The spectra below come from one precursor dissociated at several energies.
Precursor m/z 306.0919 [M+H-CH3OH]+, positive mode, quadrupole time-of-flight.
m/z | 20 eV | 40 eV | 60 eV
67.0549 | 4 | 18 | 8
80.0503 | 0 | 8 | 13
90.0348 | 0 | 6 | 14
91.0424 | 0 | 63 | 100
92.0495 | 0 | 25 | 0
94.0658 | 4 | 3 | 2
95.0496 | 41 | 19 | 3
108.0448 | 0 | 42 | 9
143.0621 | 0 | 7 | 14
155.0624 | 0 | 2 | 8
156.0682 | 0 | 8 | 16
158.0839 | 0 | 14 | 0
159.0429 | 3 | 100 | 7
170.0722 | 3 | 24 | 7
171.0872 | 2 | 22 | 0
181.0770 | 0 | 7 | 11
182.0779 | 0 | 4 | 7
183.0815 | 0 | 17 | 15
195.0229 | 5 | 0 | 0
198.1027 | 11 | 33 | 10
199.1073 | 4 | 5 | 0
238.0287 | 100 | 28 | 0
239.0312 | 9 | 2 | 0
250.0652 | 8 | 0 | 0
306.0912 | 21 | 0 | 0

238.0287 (C9H8N3O3S+) dominates at low energy and 91.0424 (C6H5N+) at high energy.
1. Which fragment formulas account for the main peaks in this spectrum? 238.0287 C9H8N3O3S+; 198.1027 C12H12N3+; 181.0770 C12H9N2+; 170.0722 C10H8N3+; 158.0839 C10H10N2+; 92.0495 C6H6N+; 91.0424 C6H5N+; 90.0348 C6H4N+
2. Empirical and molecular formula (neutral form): C15H19N3O4S
3. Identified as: N-{3-[5-(1-cyclopropyl-1-methoxyethyl)-1,2,4-oxadiazol-3-yl]phenyl}methanesulfonamide
4. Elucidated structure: o1nc(-c2cccc(NS(C)(=O)=O)c2)nc1C(C)(OC)C1CC1
